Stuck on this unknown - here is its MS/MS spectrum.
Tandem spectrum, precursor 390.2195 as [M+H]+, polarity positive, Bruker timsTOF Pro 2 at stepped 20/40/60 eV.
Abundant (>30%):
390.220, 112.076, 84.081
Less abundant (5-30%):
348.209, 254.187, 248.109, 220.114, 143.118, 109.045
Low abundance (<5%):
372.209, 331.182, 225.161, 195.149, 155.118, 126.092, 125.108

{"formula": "C21H28FN3O3", "name": "N-(1-{1-[2-(4-fluorophenyl)acetyl]piperidine-3-carbonyl}piperidin-3-yl)acetamide", "smiles": "CC(=O)NC1CCCN(C(=O)C2CCCN(C(=O)Cc3ccc(F)cc3)C2)C1"}
